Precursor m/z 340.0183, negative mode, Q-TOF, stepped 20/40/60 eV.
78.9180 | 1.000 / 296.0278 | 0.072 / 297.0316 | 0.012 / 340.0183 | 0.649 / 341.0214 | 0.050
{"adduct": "[M-H]-", "formula": "C14H16BrNO4", "smiles": "CC1(NC(=O)c2cc(Br)cc(C(=O)O)c2)CCCOC1"}
